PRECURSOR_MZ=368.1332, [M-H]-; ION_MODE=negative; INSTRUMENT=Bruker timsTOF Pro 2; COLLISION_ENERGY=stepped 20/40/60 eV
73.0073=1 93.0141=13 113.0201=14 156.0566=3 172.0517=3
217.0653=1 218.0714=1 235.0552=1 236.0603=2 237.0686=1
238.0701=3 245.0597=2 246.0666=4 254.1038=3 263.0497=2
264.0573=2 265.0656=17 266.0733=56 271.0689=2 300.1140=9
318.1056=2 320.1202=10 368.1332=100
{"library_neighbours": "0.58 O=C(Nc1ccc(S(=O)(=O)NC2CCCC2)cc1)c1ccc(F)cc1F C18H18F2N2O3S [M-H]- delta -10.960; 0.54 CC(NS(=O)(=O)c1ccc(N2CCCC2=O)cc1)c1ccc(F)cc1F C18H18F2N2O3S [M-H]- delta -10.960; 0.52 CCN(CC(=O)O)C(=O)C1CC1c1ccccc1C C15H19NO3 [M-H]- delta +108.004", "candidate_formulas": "C19H17F2N5O (+1.0 ppm), C12H28N5O2PS2 (-4.7 ppm), C10H23N7O6S (-7.0 ppm), C14H28NO6PS (+8.1 ppm), C13H24FN3O6S (+9.5 ppm); 80 CHNOPSFCl formulas within 10 ppm", "formula": "C19H17F2N5O", "precursor_ion": "C19H16F2N5O-", "fragments": "113.0201 C6H3F2-; 93.0141 C6H2F-", "smiles": "Cc1cccc(-c2nnnn2C2CC2C)c1NC(=O)c1cc(F)ccc1F"}
